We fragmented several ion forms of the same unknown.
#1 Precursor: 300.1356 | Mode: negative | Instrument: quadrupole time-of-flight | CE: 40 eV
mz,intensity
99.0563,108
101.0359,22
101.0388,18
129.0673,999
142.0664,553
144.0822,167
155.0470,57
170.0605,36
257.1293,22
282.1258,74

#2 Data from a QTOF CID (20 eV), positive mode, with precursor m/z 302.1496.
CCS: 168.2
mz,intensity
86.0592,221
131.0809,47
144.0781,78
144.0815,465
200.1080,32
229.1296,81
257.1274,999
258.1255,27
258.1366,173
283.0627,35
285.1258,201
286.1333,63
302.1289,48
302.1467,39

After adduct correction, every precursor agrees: 301.1429 from 300.1356 as [M-H]-; 301.1423 from 302.1496 as [M+H]+.
FORMULA	C16H19N3O3
FRAGMENTS	from the [M+H]+ precursor, 285.1258 C16H17N2O3+, 258.1366 C15H18N2O2+, 257.1274 C15H17N2O2+, 144.0815 C10H10N+, 86.0592 C4H8NO+
SMILES	Cc1ccc2c(CC(=O)NC3(C(N)=O)CCOC3)c[nH]c2c1
